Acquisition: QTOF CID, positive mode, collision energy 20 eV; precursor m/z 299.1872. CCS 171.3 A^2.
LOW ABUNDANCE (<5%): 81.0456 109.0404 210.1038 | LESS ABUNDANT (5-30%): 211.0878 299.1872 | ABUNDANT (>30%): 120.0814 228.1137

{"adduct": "[M+H]+", "formula": "C17H22N4O", "precursor_ion": "C17H23N4O+", "fragments": "228.1137 C13H14N3O+; 211.0878 C13H11N2O+; 120.0814 C8H10N+", "groups": "amide; tertiary amine; benzene ring; pyrrolidine; pyrazole", "smiles": "O=C(Cc1ccn[nH]1)NCC(c1ccccc1)N1CCCC1", "name": "N-[2-phenyl-2-(pyrrolidin-1-yl)ethyl]-2-(1H-pyrazol-5-yl)acetamide"}
